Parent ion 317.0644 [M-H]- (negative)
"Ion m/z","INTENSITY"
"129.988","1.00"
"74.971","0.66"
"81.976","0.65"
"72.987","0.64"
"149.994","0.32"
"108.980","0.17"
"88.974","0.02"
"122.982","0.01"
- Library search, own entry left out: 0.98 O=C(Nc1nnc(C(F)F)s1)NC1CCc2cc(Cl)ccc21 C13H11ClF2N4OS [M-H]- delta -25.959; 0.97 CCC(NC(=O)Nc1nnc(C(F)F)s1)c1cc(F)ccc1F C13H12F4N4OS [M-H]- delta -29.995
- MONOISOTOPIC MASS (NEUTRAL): 318.0711
- Formula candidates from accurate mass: C12H10N6O5 (+1.3 ppm), C10H12F2N6O2S (+2.0 ppm), C10H15N4O6P (-3.9 ppm); 80 CHNOPSFCl formulas within 10 ppm
- Candidate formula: C10H12F2N6O2S
- Assign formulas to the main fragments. 149.994 C3H2F2N3S-; 129.988 C3HFN3S-
- Suggested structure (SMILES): s1c(NC(=O)NC(C)(C)c2nc(C)no2)nnc1C(F)F
- MS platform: Bruker timsTOF Pro 2
- Energy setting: 60 eV
- CCS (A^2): 171.7
